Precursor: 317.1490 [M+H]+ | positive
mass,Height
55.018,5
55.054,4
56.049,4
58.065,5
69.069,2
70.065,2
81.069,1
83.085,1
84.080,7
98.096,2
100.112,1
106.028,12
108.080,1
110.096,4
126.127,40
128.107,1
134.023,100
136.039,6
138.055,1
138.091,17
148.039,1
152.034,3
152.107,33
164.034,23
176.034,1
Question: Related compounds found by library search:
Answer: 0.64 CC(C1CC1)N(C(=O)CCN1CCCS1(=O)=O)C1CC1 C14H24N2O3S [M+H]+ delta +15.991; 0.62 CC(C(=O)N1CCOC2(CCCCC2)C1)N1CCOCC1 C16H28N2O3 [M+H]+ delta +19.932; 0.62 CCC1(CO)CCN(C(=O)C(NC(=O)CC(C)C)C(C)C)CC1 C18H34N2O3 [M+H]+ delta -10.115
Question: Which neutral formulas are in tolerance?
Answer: C14H24ClF3O2 (+0.1 ppm), C12H21ClN6O2 (+0.9 ppm), C17H20N2O4 (-1.8 ppm); 22 CHNOPSFCl formulas within 5 ppm
Question: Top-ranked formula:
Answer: C17H20N2O4
Question: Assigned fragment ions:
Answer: 164.034 C8H6NO3+; 152.107 C9H14NO+; 138.091 C8H12NO+; 136.039 C7H6NO2+; 134.023 C7H4NO2+; 126.127 C8H16N+; 106.028 C6H4NO+; 84.080 C5H10N+
Question: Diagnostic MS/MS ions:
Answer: 84.080 = tetrahydropyridinium (piperidine type)
Question: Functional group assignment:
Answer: imide, tertiary amine, benzene ring, piperidine
Question: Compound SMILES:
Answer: CC1CCN(C2CC(=O)N(c3ccc4c(c3)OCO4)C2=O)CC1
Question: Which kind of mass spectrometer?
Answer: Orbitrap ID-X
Question: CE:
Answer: NCE 60%
